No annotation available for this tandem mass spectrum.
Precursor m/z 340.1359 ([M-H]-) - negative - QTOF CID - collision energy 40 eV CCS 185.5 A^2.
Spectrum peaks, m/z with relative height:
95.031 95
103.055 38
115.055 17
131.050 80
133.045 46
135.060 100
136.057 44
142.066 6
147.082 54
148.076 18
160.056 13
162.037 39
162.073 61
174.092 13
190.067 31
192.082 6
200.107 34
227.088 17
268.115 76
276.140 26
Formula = C20H20FNO3
Smiles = O=C(O)c1ccc(CCC(=O)N2CCCC2c2ccc(F)cc2)cc1
